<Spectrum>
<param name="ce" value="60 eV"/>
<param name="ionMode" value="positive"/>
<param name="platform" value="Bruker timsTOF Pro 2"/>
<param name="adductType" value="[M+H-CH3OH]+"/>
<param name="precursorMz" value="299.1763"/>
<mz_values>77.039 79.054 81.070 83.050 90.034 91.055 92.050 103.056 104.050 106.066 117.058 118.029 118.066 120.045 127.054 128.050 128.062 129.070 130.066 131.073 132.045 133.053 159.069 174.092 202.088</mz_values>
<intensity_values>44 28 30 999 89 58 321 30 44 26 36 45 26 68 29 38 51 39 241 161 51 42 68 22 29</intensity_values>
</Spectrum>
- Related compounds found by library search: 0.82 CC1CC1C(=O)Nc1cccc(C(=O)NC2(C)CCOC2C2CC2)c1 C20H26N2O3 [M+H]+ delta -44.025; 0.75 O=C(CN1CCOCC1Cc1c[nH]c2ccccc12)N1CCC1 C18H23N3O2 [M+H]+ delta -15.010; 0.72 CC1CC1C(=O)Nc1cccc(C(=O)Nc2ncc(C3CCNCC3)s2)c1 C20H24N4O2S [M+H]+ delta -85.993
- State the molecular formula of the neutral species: C19H26N2O3
- Structure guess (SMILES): COC(C)(CNC(=O)c1cccc(NC(=O)C2CC2C)c1)C1CC1
